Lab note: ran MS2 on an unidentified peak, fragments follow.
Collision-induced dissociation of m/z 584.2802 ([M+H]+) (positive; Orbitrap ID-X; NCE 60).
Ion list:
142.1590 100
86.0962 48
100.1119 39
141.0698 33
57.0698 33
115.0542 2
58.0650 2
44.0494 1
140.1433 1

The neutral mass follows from [M+H]+ as 584.2802 - 1.0073 = 583.2729 Da.
Mass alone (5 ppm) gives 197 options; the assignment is C33H43Cl2N3O2, error -0.5 ppm, RDBE 13.
Can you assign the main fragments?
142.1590 C9H20N+, loss of C24H24Cl2N2O2
141.0698 C11H9+, loss of C22H35Cl2N3O2
100.1119 C6H14N+, loss of C27H30Cl2N2O2
86.0962 C5H12N+, loss of C28H32Cl2N2O2
57.0698 C4H9+, loss of C29H35Cl2N3O2; butyl cation
Explained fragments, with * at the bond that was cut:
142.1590 *CN(CC(C)C)CC(C)C
141.0698 *Cc1ccc2ccccc2c1
Hence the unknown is CC(C)CN(CC(=O)N1CCN(CC(OCc2ccc3ccccc3c2)c2ccc(Cl)cc2Cl)CC1)CC(C)C, corresponding to C33H43Cl2N3O2.
